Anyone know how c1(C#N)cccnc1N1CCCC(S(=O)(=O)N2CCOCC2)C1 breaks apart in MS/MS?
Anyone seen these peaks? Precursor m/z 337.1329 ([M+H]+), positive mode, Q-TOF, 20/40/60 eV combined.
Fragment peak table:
strong (>30%): 132.056 [C7H6N3+] 158.072 [C9H8N3+] 186.103 [C11H12N3+] 250.065 [C11H12N3O2S+]
medium (5-30%): 103.029 [C6H3N2+] 105.045 [C6H5N2+] 144.058 169.077 [C11H9N2+] 337.133 [C15H21N4O3S+]
weak (<5%): 78.034 [C5H4N+] 120.056 [C6H6N3+] 130.043 131.061 [C8H7N2+] 157.068 170.075 252.061
Collision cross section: 173.7
